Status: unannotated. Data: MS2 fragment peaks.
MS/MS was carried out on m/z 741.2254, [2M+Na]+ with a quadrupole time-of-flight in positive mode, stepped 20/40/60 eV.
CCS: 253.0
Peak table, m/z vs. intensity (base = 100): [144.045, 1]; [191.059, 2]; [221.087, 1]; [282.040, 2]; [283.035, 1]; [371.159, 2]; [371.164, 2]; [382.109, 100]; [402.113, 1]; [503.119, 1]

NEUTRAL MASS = 359.1194
PRECURSOR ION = C34H30F4N10NaO4+
FORMULA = C17H15F2N5O2
RDBE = 12
GROUPS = amide, benzene ring, pyrazole, pyrimidine, aryl fluoride
SMILES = Cn1ncc2c(=O)n(CC(=O)N3CCc4c(F)ccc(F)c4C3)cnc21
